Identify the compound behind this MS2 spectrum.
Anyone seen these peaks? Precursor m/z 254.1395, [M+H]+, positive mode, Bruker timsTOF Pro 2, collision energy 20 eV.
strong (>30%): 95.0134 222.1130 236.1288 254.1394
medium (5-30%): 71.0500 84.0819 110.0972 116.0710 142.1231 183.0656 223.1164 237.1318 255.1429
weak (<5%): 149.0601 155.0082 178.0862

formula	C13H19NO4
smiles	COCC1CN(C(=O)c2ccoc2)CC(C)(C)O1
